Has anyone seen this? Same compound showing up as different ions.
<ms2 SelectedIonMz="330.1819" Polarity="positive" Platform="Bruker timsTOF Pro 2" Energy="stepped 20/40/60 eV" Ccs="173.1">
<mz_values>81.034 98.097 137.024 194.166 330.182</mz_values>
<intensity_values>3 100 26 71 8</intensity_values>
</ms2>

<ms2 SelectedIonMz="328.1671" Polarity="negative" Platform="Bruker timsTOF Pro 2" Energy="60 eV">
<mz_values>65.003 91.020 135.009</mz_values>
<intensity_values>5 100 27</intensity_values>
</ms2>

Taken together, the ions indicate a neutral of 329.1746 from 330.1819 as [M+H]+; 329.1744 from 328.1671 as [M-H]-.
Formula	C18H23N3O3
Fragments	from the [M+H]+ precursor, 194.166 C11H20N3+, 137.024 C7H5O3+, 98.097 C6H12N+
Smiles	Cc1cc(C)n(CC2CCN(C(=O)c3c(O)cccc3O)CC2)n1
